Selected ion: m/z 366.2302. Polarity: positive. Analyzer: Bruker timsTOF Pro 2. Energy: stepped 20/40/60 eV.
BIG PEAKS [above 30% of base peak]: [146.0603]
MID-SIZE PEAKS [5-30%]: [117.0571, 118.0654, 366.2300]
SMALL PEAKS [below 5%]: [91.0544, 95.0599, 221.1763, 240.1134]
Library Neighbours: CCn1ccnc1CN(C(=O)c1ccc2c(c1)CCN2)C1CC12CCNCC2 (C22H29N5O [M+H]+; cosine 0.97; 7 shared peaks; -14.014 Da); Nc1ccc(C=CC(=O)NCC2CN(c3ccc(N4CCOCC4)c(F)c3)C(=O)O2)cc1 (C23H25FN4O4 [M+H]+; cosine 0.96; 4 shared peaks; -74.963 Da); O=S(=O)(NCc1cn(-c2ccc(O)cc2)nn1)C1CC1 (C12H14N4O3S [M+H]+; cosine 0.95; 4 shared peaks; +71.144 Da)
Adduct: [M+H]+
Neutral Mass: 365.2216
Candidate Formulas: C18H36FNOS2 (+1.9 ppm), C21H27N5O (+3.7 ppm), C13H28F5N5O (+4.2 ppm), C21H35NS2 (+5.0 ppm), C16H27F4N5 (+7.3 ppm); 24 CHNOPSFCl formulas within 10 ppm
Formula: C21H27N5O
Smiles: Cn1ccnc1CN(C(=O)c1ccc2c(c1)CCN2)C1CC12CCNCC2
